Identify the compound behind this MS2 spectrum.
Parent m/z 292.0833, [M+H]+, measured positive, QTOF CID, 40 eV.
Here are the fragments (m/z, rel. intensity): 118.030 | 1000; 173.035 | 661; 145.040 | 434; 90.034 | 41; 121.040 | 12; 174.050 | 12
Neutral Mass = 291.0756
Precursor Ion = C15H10N5O2+
Fragments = 145.040 C8H5N2O+
Formula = C15H9N5O2
Rdbe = 14
Smiles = O=c1[nH]cnc2cc(-c3nc(-c4ccccn4)no3)ccc12
Name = 7-[3-(pyridin-2-yl)-1,2,4-oxadiazol-5-yl]-3,4-dihydroquinazolin-4-one
